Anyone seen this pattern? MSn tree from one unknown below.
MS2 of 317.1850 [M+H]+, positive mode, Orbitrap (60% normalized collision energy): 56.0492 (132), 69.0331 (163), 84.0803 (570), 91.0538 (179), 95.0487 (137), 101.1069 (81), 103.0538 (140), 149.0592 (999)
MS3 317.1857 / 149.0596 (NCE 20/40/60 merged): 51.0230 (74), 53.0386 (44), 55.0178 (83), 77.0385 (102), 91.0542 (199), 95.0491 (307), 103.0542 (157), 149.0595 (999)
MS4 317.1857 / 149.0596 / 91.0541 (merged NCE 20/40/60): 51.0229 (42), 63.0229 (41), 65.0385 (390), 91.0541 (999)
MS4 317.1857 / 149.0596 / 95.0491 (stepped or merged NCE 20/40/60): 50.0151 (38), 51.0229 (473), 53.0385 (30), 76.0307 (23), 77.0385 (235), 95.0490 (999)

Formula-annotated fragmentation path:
C18H25N2O3+, minus C9H16N2O gives C9H9O2+, minus C2H2O2 gives C7H7+
C18H25N2O3+, minus C9H16N2O gives C9H9O2+, minus C3H2O gives C6H7O+
FORMULA	C18H24N2O3
SMILES	CCc1ccc(O)c(C(=O)N2CCC(NC(=O)C3CC3)CC2)c1
